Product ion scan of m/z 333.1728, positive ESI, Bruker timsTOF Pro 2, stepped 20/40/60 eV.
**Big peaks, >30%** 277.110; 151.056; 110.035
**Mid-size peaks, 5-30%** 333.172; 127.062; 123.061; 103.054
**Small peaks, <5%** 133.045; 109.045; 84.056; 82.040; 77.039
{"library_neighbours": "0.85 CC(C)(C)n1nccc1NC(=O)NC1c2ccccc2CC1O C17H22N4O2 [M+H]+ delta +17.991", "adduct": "[M+H]+", "neutral_mass": "332.1649", "formula": "C17H21FN4O2", "fragments": "277.110 C13H14FN4O2+; 151.056 C9H8FO+; 110.035 C4H4N3O+", "diagnostic_ions": "77.039 = phenyl", "smiles": "CC(C)(C)n1cc(NC(=O)NC2CCOc3ccc(F)cc32)cn1"}
